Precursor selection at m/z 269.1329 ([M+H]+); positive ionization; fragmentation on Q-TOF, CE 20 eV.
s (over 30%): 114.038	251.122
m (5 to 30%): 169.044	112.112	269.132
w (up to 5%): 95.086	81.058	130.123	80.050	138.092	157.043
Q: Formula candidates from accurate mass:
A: C21H16 (+1.6 ppm), C13H20N2O2S (+4.0 ppm), C8H18F2N6S (-9.5 ppm); 19 CHNOPSFCl formulas within 10 ppm
Q: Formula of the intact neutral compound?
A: C13H20N2O2S
Q: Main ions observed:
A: 251.122 C13H19N2OS+, 169.044 C7H9N2OS+, 114.038 C5H8NS+, 112.112 C7H14N+, 95.086 C7H11+
Q: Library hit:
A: 1-{[(1R,2S)-2-hydroxycyclohexyl]methyl}-3-(5-methylthiophen-2-yl)urea
Q: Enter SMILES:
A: Cc1ccc(NC(=O)NCC2CCCCC2O)s1
